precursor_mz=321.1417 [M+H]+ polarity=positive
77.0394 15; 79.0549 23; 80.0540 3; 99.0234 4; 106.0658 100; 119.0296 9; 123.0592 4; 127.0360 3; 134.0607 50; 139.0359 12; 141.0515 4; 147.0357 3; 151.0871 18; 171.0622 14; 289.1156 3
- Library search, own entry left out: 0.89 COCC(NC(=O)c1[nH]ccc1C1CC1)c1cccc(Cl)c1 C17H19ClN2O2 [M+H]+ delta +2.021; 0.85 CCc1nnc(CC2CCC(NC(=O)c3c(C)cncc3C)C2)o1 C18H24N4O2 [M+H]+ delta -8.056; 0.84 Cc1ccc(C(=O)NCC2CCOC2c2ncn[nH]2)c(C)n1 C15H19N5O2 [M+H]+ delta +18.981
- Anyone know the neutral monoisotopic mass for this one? 320.1336
- Composition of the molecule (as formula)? C17H18F2N2O2
- Rings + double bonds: 9
- Tentative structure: O(C)CC(NC(=O)c1[nH]ccc1C1CC1)c1ccc(F)c(F)c1
- Instrument: Bruker timsTOF Pro 2
- CE: 20/40/60 eV combined
- CCS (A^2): 171.0
